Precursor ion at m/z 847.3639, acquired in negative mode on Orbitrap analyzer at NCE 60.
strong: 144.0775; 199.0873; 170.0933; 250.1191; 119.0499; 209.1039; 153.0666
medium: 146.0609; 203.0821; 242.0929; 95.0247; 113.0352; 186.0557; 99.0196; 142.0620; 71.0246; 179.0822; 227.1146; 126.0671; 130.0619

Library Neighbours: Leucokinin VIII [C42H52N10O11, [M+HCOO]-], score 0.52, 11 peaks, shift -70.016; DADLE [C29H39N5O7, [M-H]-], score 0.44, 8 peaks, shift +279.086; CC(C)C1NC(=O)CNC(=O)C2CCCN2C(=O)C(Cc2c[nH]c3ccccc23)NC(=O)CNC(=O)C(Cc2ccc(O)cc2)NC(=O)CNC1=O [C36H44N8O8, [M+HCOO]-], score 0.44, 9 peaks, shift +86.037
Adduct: [M+HCOO]-
Neutral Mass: 802.3650
Formula: C40H50N8O10
Precursor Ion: C41H51N8O12-
Fragments: 250.1191 C12H16N3O3-; 199.0873 C12H11N2O-; 170.0933 C7H12N3O2-; 144.0775 C5H10N3O2-; 119.0499 C8H7O-
Class: Amino acids, peptides, and analogues
Groups: amide, phenol, alcohol, primary amine, benzene ring, pyrrolidine
Name: Dermorphin
Smiles: CC(NC(=O)C(N)Cc1ccc(O)cc1)C(=O)NC(Cc1ccccc1)C(=O)NCC(=O)NC(Cc1ccc(O)cc1)C(=O)N1CCCC1C(=O)NC(CO)C(N)=O
Reported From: Agalychnis callidryas
